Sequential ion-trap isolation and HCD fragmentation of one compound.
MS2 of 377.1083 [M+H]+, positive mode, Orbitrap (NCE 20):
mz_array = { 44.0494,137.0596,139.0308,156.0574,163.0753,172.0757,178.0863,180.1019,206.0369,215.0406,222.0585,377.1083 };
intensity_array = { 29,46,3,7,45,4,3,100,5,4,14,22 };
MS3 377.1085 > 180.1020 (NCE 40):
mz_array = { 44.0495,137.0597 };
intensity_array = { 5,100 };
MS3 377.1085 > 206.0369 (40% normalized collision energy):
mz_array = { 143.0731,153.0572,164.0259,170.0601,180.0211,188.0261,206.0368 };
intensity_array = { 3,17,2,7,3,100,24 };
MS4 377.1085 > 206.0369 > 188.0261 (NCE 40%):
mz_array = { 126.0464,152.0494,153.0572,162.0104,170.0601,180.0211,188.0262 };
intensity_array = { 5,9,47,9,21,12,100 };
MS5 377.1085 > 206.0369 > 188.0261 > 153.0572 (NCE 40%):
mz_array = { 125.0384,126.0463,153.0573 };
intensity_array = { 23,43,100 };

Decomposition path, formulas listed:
C19H22ClN2O2S+ -(C9H8ClNS)-> C10H14NO2+
formula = C19H21ClN2O2S
class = Benzazepines
name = TO0A0464
smiles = Oc1cc2c(cc1O)CN(C(=S)NCCc1ccc(Cl)cc1)CCC2
